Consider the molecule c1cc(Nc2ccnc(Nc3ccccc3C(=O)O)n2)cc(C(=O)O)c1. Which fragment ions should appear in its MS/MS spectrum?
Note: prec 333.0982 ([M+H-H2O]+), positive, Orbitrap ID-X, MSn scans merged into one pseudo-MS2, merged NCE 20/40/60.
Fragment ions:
mz_values = [65.0385, 121.0284, 128.0495, 145.0397, 149.0346, 163.0503, 172.0394, 258.0897, 259.0976, 260.0816, 287.0928, 333.0982]
intensity_values = [32, 10, 3, 3, 4, 3, 40, 4, 14, 4, 46, 100]
ann = ["", "C7H5O2+", "", "", "", "", "", "", "C16H11N4+", "", "C17H11N4O+", "C18H13N4O3+"]
